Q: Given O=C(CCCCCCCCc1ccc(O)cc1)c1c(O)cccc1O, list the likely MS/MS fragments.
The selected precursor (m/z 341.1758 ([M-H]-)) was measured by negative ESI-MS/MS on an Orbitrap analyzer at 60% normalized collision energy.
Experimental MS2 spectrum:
41.0031=0.05 C2HO-
65.0395=0.08 C5H5-
67.0188=0.04 C4H3O-
91.0188=0.08 C6H3O-
106.0424=0.03 C7H6O-
109.0295=1.00 C6H5O2-
135.0089=0.07 C7H3O3-
146.0374=0.05 C9H6O2-
229.1601=0.08
231.1393=0.21 C15H19O2-
249.1499=0.32 C15H21O3-
273.1500=0.04
